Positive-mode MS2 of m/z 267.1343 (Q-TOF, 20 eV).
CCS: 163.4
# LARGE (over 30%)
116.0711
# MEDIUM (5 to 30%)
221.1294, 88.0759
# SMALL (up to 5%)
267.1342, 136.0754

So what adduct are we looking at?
[M+H]+
What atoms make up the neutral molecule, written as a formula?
C13H18N2O4
Annotate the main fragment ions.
221.1294 C12H17N2O2+, 136.0754 C8H10NO+, 116.0711 C5H10NO2+, 88.0759 C4H10NO+
What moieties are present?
carboxylic acid; amide; methoxy; tertiary amine; benzene ring
In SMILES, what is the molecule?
CCN(CC(=O)O)CC(=O)Nc1cccc(OC)c1
